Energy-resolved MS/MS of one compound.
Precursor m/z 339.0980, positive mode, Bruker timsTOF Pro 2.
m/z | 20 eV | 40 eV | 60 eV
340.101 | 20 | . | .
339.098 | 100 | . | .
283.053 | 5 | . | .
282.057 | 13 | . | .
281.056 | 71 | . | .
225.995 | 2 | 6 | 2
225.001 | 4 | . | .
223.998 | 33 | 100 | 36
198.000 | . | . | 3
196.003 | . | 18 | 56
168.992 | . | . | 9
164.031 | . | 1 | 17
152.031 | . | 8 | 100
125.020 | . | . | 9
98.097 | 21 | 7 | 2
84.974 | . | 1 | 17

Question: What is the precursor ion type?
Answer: [M+H]+
Question: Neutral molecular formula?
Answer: C16H16F2N2O2S
Question: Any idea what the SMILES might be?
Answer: C1(C)CN(C(=O)c2csc(-c3c(F)cccc3F)n2)CC(C)O1
Question: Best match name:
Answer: 4-[2-(2,6-difluorophenyl)-1,3-thiazole-4-carbonyl]-2,6-dimethylmorpholine
